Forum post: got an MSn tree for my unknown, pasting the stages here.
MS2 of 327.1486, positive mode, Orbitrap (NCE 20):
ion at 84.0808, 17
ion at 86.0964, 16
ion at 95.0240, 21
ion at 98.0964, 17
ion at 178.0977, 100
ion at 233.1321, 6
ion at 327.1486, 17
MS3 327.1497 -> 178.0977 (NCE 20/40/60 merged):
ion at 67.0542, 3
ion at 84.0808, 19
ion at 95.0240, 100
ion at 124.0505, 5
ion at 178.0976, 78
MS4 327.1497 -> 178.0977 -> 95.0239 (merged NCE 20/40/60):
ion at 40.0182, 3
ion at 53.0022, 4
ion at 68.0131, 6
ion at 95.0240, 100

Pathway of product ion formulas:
C14H23N4O3S+ -(C5H11NO2S)-> C9H12N3O+ -(C5H9N)-> C4H3N2O+
{"adduct": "[M+H]+", "formula": "C14H22N4O3S", "smiles": "O=C(c1cn[nH]c1)N1CCC(S(=O)(=O)N2CCCCC2)CC1"}
